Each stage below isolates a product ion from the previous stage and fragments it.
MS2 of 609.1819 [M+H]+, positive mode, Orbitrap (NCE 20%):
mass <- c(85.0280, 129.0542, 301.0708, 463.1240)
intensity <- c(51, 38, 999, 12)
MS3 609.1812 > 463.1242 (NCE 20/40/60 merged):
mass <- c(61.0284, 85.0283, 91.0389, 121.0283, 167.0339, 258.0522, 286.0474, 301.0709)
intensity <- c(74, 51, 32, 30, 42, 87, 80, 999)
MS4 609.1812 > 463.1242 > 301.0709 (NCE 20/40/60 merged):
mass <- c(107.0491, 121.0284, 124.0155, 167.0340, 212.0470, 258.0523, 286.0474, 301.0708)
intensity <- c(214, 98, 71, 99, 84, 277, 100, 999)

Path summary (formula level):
C28H33O15+ -(C6H10O4)-> C22H23O11+ -(C6H10O5)-> C16H13O6+
Q: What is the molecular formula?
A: C28H32O15
Q: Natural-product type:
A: Shikimates and Phenylpropanoids > Flavonoids
Q: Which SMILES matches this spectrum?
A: COc1ccc(-c2oc3cc(OC4OC(C)C(O)C(O)C4O)cc(O)c3c(=O)c2OC2OC(CO)C(O)C(O)C2O)cc1
